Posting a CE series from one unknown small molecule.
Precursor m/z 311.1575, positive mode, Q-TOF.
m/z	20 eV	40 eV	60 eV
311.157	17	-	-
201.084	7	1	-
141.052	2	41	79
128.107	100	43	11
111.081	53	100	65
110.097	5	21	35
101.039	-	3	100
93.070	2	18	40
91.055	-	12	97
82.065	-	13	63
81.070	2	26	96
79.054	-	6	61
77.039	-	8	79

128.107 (C7H14NO+) is most intense at low collision energy but is overtaken by 101.039 (C8H5+) at high collision energy.
ADDUCT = [M+H]+
FRAGMENTS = 141.052 C8H7F2+; 128.107 C7H14NO+; 111.081 C7H11O+; 110.097 C7H12N+; 101.039 C8H5+; 93.070 C7H9+; 82.065 C5H8N+; 81.070 C6H9+
FORMULA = C16H20F2N2O2
SMILES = Fc1c(F)cccc1CCNC(=O)NC1CC12CCOCC2
